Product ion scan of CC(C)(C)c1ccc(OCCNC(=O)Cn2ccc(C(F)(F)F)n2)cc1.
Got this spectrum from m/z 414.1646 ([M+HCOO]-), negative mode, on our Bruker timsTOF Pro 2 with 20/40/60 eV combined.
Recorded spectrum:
dominant (> 30 %): 149.0972 [C10H13O-] | intermediate (5–30 %): 368.1591 [C18H21F3N3O2-]
